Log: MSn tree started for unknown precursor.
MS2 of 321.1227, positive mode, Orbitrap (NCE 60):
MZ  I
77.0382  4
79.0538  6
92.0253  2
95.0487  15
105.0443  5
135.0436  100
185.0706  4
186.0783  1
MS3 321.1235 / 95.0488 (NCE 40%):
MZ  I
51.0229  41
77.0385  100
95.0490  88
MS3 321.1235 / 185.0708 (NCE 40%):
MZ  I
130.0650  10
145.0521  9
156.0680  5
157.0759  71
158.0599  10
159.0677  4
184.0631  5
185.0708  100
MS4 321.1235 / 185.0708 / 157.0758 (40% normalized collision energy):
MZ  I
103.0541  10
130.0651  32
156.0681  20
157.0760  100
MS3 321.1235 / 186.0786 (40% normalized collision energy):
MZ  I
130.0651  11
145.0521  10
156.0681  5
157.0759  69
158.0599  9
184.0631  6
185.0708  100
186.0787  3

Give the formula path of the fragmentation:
C19H17N2O3+, minus C13H10N2O2 gives C6H7O+
C19H17N2O3+, minus C8H8O2 gives C11H9N2O+, minus CO gives C10H9N2+
C19H17N2O3+, minus C8H7O2 gives C11H10N2O+
1. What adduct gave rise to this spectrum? [M+H]+
2. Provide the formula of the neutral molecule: C19H16N2O3
3. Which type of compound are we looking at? Isoquinolines and derivatives / Isoquinolones and derivatives
4. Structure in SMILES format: c1ccc(OC)c(C(=O)N2CCn3c2cc2ccccc2c3=O)c1
